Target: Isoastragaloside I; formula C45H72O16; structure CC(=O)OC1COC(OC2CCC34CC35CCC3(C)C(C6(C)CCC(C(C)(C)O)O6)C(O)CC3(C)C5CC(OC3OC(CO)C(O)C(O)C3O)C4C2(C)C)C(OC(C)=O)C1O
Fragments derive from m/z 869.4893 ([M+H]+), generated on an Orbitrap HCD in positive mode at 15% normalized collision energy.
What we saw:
strong (>30%): 139.0387 143.1064 199.0599 217.0707
medium (5-30%): 97.0281 125.0958 141.1272 157.0492
weak (<5%): 71.0490 107.0853 437.3421
